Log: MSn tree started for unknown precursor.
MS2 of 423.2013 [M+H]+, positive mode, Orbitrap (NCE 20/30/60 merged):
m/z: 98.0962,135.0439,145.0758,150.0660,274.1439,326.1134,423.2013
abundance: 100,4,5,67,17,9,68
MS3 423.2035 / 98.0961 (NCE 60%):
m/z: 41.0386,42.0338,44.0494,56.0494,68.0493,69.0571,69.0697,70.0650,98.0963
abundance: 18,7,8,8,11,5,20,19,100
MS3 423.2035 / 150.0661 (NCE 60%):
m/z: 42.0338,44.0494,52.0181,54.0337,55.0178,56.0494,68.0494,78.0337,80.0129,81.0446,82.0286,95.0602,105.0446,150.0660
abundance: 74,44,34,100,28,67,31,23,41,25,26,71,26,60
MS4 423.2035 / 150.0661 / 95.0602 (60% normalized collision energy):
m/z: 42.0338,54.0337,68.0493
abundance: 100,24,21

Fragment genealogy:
C23H27N4O4+, minus C17H15N3O4 gives C6H12N+
C23H27N4O4+, minus C16H19NO3 gives C7H8N3O+, minus C2HNO gives C5H7N2+
{"formula": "C23H26N4O4", "smiles": "c1cc2nc(C)cn2nc1OCC1CCN(C(=O)CC2COc3ccccc3O2)CC1"}
